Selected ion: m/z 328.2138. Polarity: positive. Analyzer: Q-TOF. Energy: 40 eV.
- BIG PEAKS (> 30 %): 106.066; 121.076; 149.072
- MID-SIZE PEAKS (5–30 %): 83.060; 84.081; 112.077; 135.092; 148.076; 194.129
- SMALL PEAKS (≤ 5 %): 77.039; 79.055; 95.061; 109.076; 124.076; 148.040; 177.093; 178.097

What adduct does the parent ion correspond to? [M+H]+
Determine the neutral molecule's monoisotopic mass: 327.2059
Which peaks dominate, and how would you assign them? 194.129 C10H16N3O+, 149.072 C8H9N2O+, 148.076 C9H10NO+, 135.092 C8H11N2+, 121.076 C7H9N2+, 112.077 C6H10NO+, 106.066 C7H8N+, 83.060 C4H7N2+
Which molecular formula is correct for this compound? C18H25N5O
Number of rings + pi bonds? 9
What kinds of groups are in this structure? lactam, secondary amine, pyridine, imidazole
Compound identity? (4S,5R)-1-ethyl-5-(1-methyl-1H-imidazol-2-yl)-4-({[(4-methylpyridin-3-yl)methyl]amino}methyl)pyrrolidin-2-one
Tentative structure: CCN1C(=O)CC(CNCc2cnccc2C)C1c1nccn1C
